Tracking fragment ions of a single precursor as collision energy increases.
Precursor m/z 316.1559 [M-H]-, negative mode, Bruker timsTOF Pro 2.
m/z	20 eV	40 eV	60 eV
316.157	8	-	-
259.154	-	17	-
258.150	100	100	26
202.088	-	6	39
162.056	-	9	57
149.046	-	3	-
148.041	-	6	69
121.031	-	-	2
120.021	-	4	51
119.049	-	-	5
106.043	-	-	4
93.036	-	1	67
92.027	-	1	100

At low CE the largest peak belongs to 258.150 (C16H20NO2-); by high CE, 92.027 (C6H4O-) is largest.
- What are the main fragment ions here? 258.150 C16H20NO2-, 202.088 C12H12NO2-, 162.056 C9H8NO2-, 148.041 C8H6NO2-, 120.021 C7H4O2-, 93.036 C6H5O-, 92.027 C6H4O-
- Formula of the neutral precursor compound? C18H23NO4
- Any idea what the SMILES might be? CC=CCC1CCCN(C(=O)c2ccc(OCC(=O)O)cc2)C1
